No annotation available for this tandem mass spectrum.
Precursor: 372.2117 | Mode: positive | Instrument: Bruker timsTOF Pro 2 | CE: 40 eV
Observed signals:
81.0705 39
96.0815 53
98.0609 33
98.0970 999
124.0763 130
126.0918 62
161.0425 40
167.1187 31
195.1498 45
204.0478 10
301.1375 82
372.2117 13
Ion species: [M+H]+. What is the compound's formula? C21H29N3OS. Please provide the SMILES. O=C(NCCc1csc2ccccc12)N1CCCC(N2CCCC2)CC1.
